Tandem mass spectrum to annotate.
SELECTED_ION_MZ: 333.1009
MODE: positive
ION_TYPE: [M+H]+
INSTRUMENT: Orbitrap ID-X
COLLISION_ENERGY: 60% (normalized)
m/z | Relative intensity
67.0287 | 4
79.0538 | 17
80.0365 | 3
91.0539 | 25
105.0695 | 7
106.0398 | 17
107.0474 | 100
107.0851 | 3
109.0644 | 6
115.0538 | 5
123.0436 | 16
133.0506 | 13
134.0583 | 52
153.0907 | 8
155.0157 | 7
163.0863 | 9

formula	C15H16N4O3S
smiles	CCOc1ccc(S(=O)(=O)Nc2cnc3ccnn3c2)cc1C
